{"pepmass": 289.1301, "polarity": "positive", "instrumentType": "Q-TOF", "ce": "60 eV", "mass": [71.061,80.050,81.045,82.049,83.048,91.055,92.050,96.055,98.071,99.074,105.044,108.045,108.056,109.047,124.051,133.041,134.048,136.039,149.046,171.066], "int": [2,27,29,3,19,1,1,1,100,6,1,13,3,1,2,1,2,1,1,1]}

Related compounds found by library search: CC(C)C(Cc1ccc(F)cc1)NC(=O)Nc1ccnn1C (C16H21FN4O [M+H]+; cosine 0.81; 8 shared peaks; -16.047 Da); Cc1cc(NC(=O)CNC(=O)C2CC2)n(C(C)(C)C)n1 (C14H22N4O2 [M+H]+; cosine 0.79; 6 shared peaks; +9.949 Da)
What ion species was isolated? [M+H]+
Which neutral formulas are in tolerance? C14H16N4O3 (+2.0 ppm), C8H17N8O2P (+5.6 ppm), C13H20O7 (+6.7 ppm); 29 CHNOPSFCl formulas within 10 ppm
Proposed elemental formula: C14H16N4O3
Which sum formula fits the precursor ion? C14H17N4O3+
Anyone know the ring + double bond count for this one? 9
Which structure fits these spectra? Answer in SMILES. N(C(=O)CC)c1ccc(O)c(C(=O)Nc2ccn(C)n2)c1
